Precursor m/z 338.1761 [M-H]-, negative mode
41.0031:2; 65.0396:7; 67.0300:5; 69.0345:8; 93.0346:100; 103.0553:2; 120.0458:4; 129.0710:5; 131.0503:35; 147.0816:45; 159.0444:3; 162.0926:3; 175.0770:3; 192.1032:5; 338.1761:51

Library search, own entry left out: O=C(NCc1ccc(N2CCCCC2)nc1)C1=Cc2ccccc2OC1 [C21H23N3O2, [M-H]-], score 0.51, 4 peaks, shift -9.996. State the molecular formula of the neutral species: C21H25NO3. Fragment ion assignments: 192.1032 C11H14NO2-, 147.0816 C10H11O-, 131.0503 C9H7O-, 129.0710 C10H9-, 120.0458 C7H6NO-, 93.0346 C6H5O-, 69.0345 C4H5O-, 65.0396 C5H5-. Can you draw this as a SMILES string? c1cccc(CCC(C)(O)C(=O)NC2CCCOc3ccccc32)c1. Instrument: Orbitrap ID-X, MSn scans merged into one pseudo-MS2. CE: merged NCE 20/30/40/60.
